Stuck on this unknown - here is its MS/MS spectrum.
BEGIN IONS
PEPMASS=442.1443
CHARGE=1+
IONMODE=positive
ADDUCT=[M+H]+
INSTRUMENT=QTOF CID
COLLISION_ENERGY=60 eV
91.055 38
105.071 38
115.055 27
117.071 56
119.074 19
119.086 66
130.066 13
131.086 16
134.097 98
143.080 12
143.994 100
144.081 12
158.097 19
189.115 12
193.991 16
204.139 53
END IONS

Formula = C20H25F2N3O2S2
Smiles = Cc1ccc(C(CN2CCOCC2)NC(=O)Cc2sc(SC(F)F)nc2C)cc1
